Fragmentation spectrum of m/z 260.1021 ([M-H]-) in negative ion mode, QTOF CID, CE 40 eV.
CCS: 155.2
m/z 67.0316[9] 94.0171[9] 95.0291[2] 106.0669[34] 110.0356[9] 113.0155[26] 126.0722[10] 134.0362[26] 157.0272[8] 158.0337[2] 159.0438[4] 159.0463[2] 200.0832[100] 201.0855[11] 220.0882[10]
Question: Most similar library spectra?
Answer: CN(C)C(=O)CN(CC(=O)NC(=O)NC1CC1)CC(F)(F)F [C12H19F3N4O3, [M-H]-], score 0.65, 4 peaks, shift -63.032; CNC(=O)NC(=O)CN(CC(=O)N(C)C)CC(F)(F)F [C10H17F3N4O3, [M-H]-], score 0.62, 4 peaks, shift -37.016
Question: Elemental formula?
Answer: C11H14F3N3O
Question: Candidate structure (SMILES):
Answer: O=C(c1cnc[nH]1)N1CCCC(CC(F)(F)F)C1
